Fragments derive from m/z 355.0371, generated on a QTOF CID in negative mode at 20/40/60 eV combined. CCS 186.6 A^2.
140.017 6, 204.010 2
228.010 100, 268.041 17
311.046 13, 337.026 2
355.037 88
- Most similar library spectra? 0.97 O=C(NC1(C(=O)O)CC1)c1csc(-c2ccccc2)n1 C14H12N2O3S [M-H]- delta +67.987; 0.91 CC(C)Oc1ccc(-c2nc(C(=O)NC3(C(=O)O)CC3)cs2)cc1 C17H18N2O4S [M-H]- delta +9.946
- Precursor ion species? [M-H]-
- Exact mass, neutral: 356.0442
- Candidate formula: C15H11F3N2O3S
- Putative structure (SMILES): O=C(NC1(C(=O)O)CC1)c1csc(-c2cccc(C(F)(F)F)c2)n1
- Structure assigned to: 1-{2-[3-(trifluoromethyl)phenyl]-1,3-thiazole-4-amido}cyclopropane-1-carboxylic acid
